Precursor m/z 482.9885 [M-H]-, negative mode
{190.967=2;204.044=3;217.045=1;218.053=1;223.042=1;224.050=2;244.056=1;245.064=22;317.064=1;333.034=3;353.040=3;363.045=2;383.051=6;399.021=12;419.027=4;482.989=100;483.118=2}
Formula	C19H12Cl2F2N4O3S
Fragments	245.064 C12H7F2N4-
Smiles	Nc1ncc(C#Cc2c(F)ccc(NS(=O)(=O)c3cc(Cl)cc(CO)c3Cl)c2F)cn1
Name	GCN2-IN-6
Instrument	Orbitrap ID-X
Collision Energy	merged NCE 20/45/60
